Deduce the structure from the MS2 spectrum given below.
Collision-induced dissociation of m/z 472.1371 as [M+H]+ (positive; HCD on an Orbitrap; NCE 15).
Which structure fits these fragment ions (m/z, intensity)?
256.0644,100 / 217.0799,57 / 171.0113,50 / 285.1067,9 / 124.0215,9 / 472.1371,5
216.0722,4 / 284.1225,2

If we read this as [M+H]+, the neutral should be 472.1371 - 1.0073 = 471.1298 Da.
formula_candidates=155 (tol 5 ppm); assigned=C23H25N3O4S2; error=+2.5 ppm; rdbe=13
Taking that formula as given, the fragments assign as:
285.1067 C16H17N2OS+, loss of C7H9NO3S
256.0644 C11H14NO4S+, loss of C12H12N2S
217.0799 C12H13N2S+, loss of C11H13NO4S
171.0113 C7H7O3S+, loss of C16H19N3OS
124.0215 C6H6NS+, loss of C17H20N2O4S
Parts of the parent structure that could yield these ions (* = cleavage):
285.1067 *CCCC(=O)Nc1ccc(Sc2ccc(N)cc2)cc1
256.0644 *C(=O)CCCNS(=O)(=O)c1ccc(OC)cc1
217.0799 *Nc1ccc(Sc2ccc(N)cc2)cc1
171.0113 *S(=O)(=O)c1ccc(OC)cc1
Name: BI-6C9; Formula: C23H25N3O4S2; SMILES: COc1ccc(S(=O)(=O)NCCCC(=O)Nc2ccc(Sc3ccc(N)cc3)cc2)cc1
